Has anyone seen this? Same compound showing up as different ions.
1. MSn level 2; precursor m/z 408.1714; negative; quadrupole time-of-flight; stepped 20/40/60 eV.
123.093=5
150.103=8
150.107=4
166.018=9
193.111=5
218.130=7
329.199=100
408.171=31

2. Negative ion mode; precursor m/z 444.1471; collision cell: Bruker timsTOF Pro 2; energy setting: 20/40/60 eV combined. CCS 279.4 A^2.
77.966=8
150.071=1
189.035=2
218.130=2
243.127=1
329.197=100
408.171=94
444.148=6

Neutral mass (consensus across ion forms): 409.1787 from 408.1714 as [M-H]-; 409.1777 from 444.1471 as [M+Cl]-
1. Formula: C18H27N5O4S
2. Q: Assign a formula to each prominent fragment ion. from the [M+Cl]- precursor, 408.171 C18H26N5O4S-; 329.197 C18H25N4O2-; 77.966 NO2S-
3. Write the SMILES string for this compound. N(C(=O)C1CCN(S(N)(=O)=O)CC1)c1cc(C(N)=O)ccc1N1CCCCC1
